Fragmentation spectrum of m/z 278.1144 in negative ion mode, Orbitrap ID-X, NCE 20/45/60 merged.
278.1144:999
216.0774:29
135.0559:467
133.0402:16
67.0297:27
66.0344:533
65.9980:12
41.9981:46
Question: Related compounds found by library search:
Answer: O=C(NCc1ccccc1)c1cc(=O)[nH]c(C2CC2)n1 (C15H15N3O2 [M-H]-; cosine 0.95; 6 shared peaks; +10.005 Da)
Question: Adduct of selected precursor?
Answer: [M-H]-
Question: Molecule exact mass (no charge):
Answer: 279.1219
Question: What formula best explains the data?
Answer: C13H17N3O4
Question: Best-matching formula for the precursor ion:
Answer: C13H16N3O4-
Question: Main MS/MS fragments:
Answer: 135.0559 C7H7N2O-; 66.0344 C4H4N-; 41.9981 CNO-
Question: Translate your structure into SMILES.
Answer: O=C(NCC1COCCO1)c1cc(=O)[nH]c(C2CC2)n1
